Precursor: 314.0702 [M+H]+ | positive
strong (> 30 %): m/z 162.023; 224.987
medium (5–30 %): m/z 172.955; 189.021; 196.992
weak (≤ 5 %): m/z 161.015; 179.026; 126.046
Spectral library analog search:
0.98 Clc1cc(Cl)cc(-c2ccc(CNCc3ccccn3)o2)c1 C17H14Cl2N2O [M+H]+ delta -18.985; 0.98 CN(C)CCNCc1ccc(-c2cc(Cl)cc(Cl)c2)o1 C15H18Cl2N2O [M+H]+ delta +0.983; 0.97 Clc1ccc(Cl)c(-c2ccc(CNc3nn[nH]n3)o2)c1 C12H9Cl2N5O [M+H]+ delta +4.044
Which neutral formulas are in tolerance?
C13H13ClFN3O3 (-0.1 ppm), C15H17Cl2NO2 (-2.3 ppm), C9H17ClF4NO2P (+2.5 ppm), C7H14ClFN7O2P (+3.2 ppm); 31 CHNOPSFCl formulas within 5 ppm
Give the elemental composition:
C15H17Cl2NO2
Which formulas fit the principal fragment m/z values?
224.987 C11H7Cl2O+; 196.992 C10H7Cl2+; 162.023 C10H7Cl+
What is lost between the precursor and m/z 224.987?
C4H11NO
What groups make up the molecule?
alcohol; secondary amine; benzene ring; furan; aryl chloride
Molecular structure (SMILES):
CC(C)(CO)NCc1ccc(-c2ccc(Cl)cc2Cl)o1
Instrument:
Orbitrap ID-X
CE:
60% (normalized)
